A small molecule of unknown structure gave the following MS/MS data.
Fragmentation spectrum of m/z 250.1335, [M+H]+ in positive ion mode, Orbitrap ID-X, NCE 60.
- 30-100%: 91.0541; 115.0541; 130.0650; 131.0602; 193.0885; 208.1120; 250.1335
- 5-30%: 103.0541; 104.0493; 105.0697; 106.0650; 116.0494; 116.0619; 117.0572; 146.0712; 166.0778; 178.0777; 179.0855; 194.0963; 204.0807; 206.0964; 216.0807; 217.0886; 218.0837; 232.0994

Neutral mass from [M+H]+: 250.1335 - 1.0073 = 249.1262 Da.
4 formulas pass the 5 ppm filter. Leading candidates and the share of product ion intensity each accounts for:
C6H13F2N9 +0.1 ppm, 91%
C8H16F5N3 -0.9 ppm, 10%
C16H15N3 -1.5 ppm, 98%
The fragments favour C16H15N3 (-1.5 ppm; RDBE 11).
Candidate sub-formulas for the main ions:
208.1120 C15H14N+, loss of CH2N2
193.0885 C14H11N+, loss of C2H5N2
131.0602 C8H7N2+, loss of C8H9N
130.0650 C9H8N+, loss of C7H8N2
115.0541 C9H7+, loss of C7H9N3
106.0650 C7H8N+, loss of C9H8N2
91.0541 C7H7+, loss of C9H9N3; benzyl/tropylium
Bond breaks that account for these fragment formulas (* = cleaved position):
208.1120 *CC1c2ccccc2Cc2ccccc2N1*
193.0885 *C1c2ccccc2Cc2ccccc2N1*
The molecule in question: epinastine (C16H15N3), SMILES NC1=NCC2c3ccccc3Cc3ccccc3N12.
Compound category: Benzazepines / Dibenzazepines
